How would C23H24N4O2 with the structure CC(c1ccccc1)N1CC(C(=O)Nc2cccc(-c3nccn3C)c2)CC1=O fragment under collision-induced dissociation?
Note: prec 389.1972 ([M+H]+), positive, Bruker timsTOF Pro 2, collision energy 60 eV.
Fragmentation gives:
intense (>30%): 105.070 [C8H9+] 228.114 [C13H14N3O+] 256.109 [C14H14N3O2+]
moderate (5-30%): 103.055 [C8H7+] 77.039 [C6H5+] 79.055 [C6H7+] 268.109 [C15H14N3O2+] 200.082 [C11H10N3O+]
Collision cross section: 189.0
